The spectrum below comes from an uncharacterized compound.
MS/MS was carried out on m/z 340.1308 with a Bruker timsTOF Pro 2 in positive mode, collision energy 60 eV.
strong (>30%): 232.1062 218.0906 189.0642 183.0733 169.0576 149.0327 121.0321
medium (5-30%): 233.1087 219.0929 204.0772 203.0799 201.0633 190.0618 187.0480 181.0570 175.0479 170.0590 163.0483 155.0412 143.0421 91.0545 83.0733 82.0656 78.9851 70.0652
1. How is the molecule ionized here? [M+H]+
2. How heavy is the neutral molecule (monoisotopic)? 339.1228
3. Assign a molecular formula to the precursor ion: C13H21F3N3O2S+
4. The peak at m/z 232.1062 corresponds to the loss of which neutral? C3H8O2S
5. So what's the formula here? C13H20F3N3O2S
6. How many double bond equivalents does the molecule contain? 4
7. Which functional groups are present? tertiary amine; piperidine; pyrazole; trifluoromethyl
8. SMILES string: CS(=O)(=O)CCCN1CCCC(c2cc(C(F)(F)F)[nH]n2)C1
9. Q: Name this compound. 1-(3-methanesulfonylpropyl)-3-[5-(trifluoromethyl)-1H-pyrazol-3-yl]piperidine
